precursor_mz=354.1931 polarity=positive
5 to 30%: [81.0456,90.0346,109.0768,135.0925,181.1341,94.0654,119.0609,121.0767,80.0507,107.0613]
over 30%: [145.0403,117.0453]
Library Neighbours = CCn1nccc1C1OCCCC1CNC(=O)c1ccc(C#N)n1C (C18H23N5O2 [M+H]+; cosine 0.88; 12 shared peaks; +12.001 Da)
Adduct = [M+H]+
Candidate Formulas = C13H29Cl2N7 (-0.9 ppm), C19H23N5O2 (+1.8 ppm), C19H28FNO2S (+9.5 ppm); 35 CHNOPSFCl formulas within 10 ppm
Formula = C19H23N5O2
Rdbe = 11
Name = N-{[(2R,3S)-2-(1-ethyl-1H-pyrazol-5-yl)oxan-3-yl]methyl}-1H-pyrrolo[2,3-b]pyridine-2-carboxamide
Smiles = CCn1nccc1C1OCCCC1CNC(=O)c1cc2cccnc2[nH]1
Instrument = Bruker timsTOF Pro 2
Collision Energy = 60 eV
Ccs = 184.0
